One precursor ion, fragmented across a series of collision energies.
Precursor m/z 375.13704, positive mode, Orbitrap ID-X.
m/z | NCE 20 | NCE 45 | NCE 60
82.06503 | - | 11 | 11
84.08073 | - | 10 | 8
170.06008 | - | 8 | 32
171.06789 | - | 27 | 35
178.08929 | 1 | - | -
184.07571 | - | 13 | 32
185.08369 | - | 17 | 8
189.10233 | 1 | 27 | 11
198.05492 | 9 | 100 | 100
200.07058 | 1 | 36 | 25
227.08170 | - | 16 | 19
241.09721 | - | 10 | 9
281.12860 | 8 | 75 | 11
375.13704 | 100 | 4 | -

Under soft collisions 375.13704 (C19H23N2O4S+) leads; under hard collisions 198.05492 (C12H8NO2+) leads.
- Which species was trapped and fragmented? [M+H]+
- Top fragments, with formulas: 281.12860 C17H17N2O2+; 241.09721 C14H13N2O2+; 227.08170 C13H11N2O2+; 200.07058 C12H10NO2+; 198.05492 C12H8NO2+; 189.10233 C11H13N2O+; 170.06008 C11H8NO+; 84.08073 C5H10N+
- What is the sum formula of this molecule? C19H22N2O4S
- Structure, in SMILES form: CCS(=O)(=O)C1CCN(C(=O)c2cnccc2Oc2ccccc2)CC1
